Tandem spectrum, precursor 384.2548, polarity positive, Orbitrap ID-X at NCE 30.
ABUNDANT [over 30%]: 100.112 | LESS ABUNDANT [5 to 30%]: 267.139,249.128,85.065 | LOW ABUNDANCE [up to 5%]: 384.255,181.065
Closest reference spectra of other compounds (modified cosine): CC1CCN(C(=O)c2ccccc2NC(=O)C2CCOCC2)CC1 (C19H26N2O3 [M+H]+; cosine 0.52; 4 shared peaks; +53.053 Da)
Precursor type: [M+H]+
Formulas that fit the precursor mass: C21H34FNO4 (+0.9 ppm), C17H39ClN3O2P (+1.8 ppm), C24H33NO3 (+3.9 ppm), C22H35F2NS (+4.4 ppm); 18 CHNOPSFCl formulas within 5 ppm
Elemental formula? C24H33NO3
What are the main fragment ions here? 249.128 C18H17O+; 100.112 C6H14N+; 85.065 C5H9O+
What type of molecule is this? Benzenoids > Naphthalenes
Groups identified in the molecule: ester, tertiary amine, benzene ring
Any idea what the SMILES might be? CCN(CC)CCOC(=O)C(Cc1cccc2ccccc12)CC1CCCO1
Which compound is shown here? nafronyl
